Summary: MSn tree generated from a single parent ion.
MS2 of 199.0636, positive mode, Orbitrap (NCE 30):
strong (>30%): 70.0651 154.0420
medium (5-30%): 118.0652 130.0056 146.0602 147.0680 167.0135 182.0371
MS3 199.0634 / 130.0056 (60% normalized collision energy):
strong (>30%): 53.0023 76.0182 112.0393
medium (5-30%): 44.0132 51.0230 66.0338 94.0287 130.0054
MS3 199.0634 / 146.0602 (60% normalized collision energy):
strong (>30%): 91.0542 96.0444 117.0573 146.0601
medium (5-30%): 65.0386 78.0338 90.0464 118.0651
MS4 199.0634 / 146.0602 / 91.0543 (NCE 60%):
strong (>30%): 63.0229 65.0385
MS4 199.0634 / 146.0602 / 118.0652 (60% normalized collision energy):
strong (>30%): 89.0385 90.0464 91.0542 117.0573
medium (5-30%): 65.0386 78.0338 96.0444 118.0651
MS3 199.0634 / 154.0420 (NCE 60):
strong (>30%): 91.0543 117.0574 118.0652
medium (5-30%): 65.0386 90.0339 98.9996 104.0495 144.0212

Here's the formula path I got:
C9H12ClN2O+, minus C4H7N gives C5H5ClNO+
C9H12ClN2O+, minus ClH4N gives C9H8NO+, minus C2HNO gives C7H7+
C9H12ClN2O+, minus ClH4N gives C9H8NO+, minus CO gives C8H8N+
C9H12ClN2O+, minus CH3NO gives C8H9ClN+
Adduct: [M+H]+
Formula: C9H11ClN2O
Class: Organic oxygen compounds > Organooxygen compounds > Ethers
Smiles: Clc1ccc(OCC2CCN2)cn1
Name: Tebanicline
